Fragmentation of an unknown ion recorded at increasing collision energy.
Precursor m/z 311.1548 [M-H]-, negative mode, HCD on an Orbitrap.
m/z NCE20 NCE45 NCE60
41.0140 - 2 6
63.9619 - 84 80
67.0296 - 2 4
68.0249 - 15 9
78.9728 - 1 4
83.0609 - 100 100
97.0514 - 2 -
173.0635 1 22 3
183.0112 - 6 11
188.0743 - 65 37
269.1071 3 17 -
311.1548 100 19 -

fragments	183.0112 C6H5N3O2S-
formula	C14H24N4O2S
smiles	CC(C)n1ncnc1CNS(=O)(=O)CC12CCC(CC1)C2
